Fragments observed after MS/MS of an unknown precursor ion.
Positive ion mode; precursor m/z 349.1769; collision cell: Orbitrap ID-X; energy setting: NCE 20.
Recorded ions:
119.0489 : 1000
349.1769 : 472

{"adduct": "[M+H]+", "formula": "C19H20N6O", "smiles": "Cc1ccccc1C(=O)N1CCN(c2cc(-n3cccn3)ncn2)CC1"}
